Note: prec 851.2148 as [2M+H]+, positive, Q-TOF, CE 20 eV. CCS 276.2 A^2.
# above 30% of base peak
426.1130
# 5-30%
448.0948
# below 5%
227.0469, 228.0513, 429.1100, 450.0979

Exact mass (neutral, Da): 425.1045
Formula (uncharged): C21H19N3O5S
RDBE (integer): 14
Structural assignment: CS(=O)(=O)CC(NC(=O)Cn1cnc2c(oc3ccccc32)c1=O)c1ccccc1
